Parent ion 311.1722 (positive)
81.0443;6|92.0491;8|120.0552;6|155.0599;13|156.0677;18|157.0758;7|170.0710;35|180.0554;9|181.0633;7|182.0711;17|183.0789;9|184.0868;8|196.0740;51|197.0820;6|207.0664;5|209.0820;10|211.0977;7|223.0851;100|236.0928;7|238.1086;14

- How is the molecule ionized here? [M+H]+
- Candidate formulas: C7H19F5N8 (-1.2 ppm), C15H18N8 (-1.7 ppm), C17H21F3N2 (-2.4 ppm); 11 CHNOPSFCl formulas within 5 ppm
- Molecular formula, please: C15H18N8
- Precursor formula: C15H19N8+
- Detected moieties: tertiary amine; benzene ring; pyrimidine
- 2D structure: n1nnn(-c2ccccc2)c1-c1cnc(NC)nc1CN(C)C
- Instrument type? Orbitrap ID-X
- CE: 60% (normalized)
